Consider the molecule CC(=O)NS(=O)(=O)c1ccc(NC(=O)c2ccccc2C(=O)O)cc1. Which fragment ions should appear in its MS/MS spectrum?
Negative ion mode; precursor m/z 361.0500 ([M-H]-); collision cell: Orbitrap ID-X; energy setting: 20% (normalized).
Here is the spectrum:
strong (>30%): 213.0328 [C8H9N2O3S-]
medium (5-30%): 120.9833 [C2H3NO3S-] 196.0758 [C13H10NO-] 317.0591 [C15H13N2O4S-]
weak (<5%): 162.0551 171.0224 [C6H7N2O2S-]
